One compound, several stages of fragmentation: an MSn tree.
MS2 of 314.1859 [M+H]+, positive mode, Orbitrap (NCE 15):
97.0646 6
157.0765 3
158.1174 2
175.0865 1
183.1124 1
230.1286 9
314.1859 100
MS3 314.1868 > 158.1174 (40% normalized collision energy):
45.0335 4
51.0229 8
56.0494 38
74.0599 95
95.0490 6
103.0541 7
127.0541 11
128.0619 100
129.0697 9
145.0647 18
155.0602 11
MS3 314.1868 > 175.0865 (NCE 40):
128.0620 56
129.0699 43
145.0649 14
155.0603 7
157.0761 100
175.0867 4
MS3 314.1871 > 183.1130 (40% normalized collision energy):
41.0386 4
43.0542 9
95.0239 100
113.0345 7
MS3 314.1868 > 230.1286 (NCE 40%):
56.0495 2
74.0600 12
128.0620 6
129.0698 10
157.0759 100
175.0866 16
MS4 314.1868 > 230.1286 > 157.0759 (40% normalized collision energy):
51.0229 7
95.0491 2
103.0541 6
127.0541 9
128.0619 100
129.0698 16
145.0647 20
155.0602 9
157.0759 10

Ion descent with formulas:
C18H24N3O2+ -(C10H8N2)-> C8H16NO2+
C18H24N3O2+ -(C8H13NO)-> C10H11N2O+
C18H24N3O2+ -(C5H8O)-> C13H16N3O+ -(C3H7NO)-> C10H9N2+
{"formula": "C18H23N3O2", "smiles": "c1ccc(-c2cc(CN3CCOC4(CCCOC4)C3)[nH]n2)cc1"}
